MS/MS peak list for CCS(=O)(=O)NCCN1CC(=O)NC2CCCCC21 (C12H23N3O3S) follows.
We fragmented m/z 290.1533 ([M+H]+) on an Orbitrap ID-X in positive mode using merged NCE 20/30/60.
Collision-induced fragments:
peaks = {44.0495: (11, "C2H6N+"), 56.0494: (10, "C3H6N+"), 79.0541: (5, "C6H7+"), 81.0697: (23, "C6H9+"), 98.0963: (32, "C6H12N+"), 110.0963: (12, "C7H12N+"), 112.1120: (15, "C7H14N+"), 153.1385: (23, "C9H17N2+"), 168.1496: (18, "C9H18N3+"), 181.1336: (10, "C10H17N2O+"), 262.1584: (59, "C11H24N3O2S+"), 290.1532: (100, "C12H24N3O3S+")}
